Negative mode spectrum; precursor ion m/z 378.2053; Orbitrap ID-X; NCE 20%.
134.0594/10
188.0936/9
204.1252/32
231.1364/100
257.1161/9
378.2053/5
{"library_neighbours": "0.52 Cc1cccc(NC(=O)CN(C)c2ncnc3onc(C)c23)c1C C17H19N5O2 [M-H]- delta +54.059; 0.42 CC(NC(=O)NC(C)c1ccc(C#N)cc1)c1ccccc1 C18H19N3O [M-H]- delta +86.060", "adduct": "[M-H]-", "neutral_mass": "379.2121", "formula": "C20H25N7O", "fragments": "257.1161 C12H13N6O-; 231.1364 C11H15N6-; 204.1252 C10H14N5-; 188.0936 C9H10N5-; 134.0594 C6H6N4-", "name": "4-{3-ETHYL-[1,2,4]TRIAZOLO[4,3-B]PYRIDAZIN-7-YL}-N-(4-ETHYLPHENYL)PIPERAZINE-1-CARBOXAMIDE", "smiles": "CCc1ccc(NC(=O)N2CCN(c3cnn4c(CC)nnc4c3)CC2)cc1"}
